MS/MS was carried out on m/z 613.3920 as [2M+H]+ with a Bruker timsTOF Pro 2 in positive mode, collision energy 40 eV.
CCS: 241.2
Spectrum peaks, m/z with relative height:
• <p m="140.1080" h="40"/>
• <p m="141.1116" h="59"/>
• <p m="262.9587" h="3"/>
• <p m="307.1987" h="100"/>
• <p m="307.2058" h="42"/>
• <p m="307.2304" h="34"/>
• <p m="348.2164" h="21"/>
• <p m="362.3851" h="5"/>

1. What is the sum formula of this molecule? C15H25F3N2O
2. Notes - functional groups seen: amide, secondary amine, trifluoromethyl
3. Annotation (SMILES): CC(=O)NC1CCC(NC2CCC(C(F)(F)F)CC2)CC1
4. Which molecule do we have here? N-(4-{[4-(trifluoromethyl)cyclohexyl]amino}cyclohexyl)acetamide
